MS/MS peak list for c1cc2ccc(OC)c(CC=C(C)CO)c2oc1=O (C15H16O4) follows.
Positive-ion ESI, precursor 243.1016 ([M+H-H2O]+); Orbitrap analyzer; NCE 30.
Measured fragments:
57.070 7 C4H9+
67.054 5 C5H7+
69.070 10 C5H9+
128.062 6
129.070 5
131.049 33 C9H7O+
145.065 6 C10H9O+
159.044 35 C10H7O2+
173.060 34 C11H9O2+
175.039 24 C10H7O3+
187.039 22 C11H7O3+
189.055 100 C11H9O3+
201.055 24 C12H9O3+
203.070 8 C12H11O3+
213.055 5 C13H9O3+
243.102 8 C15H15O3+
